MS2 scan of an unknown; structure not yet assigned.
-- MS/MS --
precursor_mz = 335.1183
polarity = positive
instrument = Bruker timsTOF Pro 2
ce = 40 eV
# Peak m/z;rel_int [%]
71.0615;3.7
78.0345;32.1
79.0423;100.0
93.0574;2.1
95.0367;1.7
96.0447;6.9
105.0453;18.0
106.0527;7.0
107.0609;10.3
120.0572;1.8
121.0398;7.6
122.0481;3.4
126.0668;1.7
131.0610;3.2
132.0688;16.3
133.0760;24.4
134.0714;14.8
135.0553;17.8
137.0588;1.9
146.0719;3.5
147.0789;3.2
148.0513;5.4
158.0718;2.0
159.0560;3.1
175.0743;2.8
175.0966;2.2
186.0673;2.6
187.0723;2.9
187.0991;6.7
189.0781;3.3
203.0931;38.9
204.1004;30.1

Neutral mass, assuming [M+H]+: 335.1183 - 1.0073 = 334.1110 Da.
Of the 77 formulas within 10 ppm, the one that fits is C15H18N4O3S (+3.2 ppm, RDBE 9).
Diagnostic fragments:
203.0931 C10H11N4O+, loss of C5H8O2S
189.0781 C9H9N4O+, loss of C6H10O2S
187.0991 C10H11N4+, loss of C5H8O3S
159.0560 C9H7N2O+, loss of C6H12N2O2S
146.0719 C8H8N3+, loss of C7H11NO3S
96.0447 C5H6NO+, loss of C10H13N3O2S
79.0423 C5H5N+, loss of C10H14N3O3S
78.0345 C5H4N+, loss of C10H15N3O3S
Substructure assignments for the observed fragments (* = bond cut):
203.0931 *Nc1c(C)nn(C)c1Oc1cccnc1
96.0447 *Oc1cccnc1
79.0423 *c1cccnc1
78.0345 *c1cccnc1
Identity: N-[1,3-dimethyl-5-(pyridin-3-yloxy)-1H-pyrazol-4-yl]pent-4-yne-1-sulfonamide, C15H18N4O3S, structure C#CCCCS(=O)(=O)Nc1c(C)nn(C)c1Oc1cccnc1.
